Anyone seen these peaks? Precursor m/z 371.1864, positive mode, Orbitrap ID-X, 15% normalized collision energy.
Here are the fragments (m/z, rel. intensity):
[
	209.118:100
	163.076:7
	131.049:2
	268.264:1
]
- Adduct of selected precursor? [M+H-H2O]+
- Candidate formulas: C15H34ClN2O5P (+0.8 ppm), C22H28O6 (+2.8 ppm), C19H33Cl2F3 (-3.7 ppm); 43 CHNOPSFCl formulas within 5 ppm
- Empirical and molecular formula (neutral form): C22H28O6
- Which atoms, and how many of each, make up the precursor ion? C22H27O5+
- Based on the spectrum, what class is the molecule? Cinnamyl alcohols
- Any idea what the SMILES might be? COc1cc(C=CCO)ccc1OC(C)Cc1cc(OC)c(OC)c(OC)c1
